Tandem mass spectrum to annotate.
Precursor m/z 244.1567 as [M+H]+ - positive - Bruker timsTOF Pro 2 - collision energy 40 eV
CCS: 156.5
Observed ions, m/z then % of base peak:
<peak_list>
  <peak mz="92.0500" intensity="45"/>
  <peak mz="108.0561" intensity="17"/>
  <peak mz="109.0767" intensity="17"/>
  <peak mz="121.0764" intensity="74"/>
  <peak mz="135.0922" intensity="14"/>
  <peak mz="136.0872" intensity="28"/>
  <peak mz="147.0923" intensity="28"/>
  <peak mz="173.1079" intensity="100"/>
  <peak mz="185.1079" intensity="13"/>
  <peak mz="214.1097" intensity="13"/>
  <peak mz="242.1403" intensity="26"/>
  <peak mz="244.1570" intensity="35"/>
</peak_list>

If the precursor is [M+H]+, then M = 244.1567 - 1.0073 = 243.1494 Da.
10 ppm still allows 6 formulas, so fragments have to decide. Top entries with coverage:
C10H18FN5O -0.5 ppm, 86%
C13H17N5 +4.2 ppm, 100%
C10H21N5S -9.6 ppm, 52%
C12H21NO4 +9.7 ppm, 7%
Fragment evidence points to C13H17N5; deviation +4.2 ppm, 8 rings plus double bonds.
Going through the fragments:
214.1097 C11H12N5+, loss of C2H6
173.1079 C11H13N2+, loss of C2H5N3
147.0923 C9H11N2+, loss of C4H7N3
136.0872 C7H10N3+, loss of C6H8N2
135.0922 C8H11N2+, loss of C5H7N3
121.0764 C7H9N2+, loss of C6H9N3
109.0767 C6H9N2+, loss of C7H9N3
108.0561 C5H6N3+, loss of C8H12N2
92.0500 C6H6N+, loss of C7H12N4
We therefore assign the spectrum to Cc1cccc(N2CCC(c3nnc[nH]3)CC2)n1, a compound of formula C13H17N5.
